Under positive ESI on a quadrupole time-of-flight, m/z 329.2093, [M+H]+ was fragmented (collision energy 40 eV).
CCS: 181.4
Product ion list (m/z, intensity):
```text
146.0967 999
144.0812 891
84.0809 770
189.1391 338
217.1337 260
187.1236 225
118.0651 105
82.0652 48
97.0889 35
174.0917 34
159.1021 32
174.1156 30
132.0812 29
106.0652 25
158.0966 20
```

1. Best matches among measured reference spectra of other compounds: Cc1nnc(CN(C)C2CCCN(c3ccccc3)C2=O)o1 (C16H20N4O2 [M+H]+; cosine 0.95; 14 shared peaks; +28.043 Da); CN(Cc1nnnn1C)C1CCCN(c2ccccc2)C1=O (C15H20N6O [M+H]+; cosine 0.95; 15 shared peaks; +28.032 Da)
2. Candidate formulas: C17H24N6O (+2.6 ppm), C13H29FN2O6 (+3.2 ppm), C14H30F2N2O2S (+7.4 ppm); 25 CHNOPSFCl formulas within 10 ppm
3. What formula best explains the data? C17H24N6O
4. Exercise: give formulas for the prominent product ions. 217.1337 C13H17N2O+, 189.1391 C12H17N2+, 146.0967 C10H12N+, 144.0812 C10H10N+, 84.0809 C5H10N+
5. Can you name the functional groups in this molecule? lactam, tertiary amine, benzene ring
6. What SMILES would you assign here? CCCn1nnnc1CN(C)C1CCCN(c2ccccc2)C1=O
7. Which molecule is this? 3-{methyl[(1-propyl-1H-1,2,3,4-tetrazol-5-yl)methyl]amino}-1-phenylpiperidin-2-one
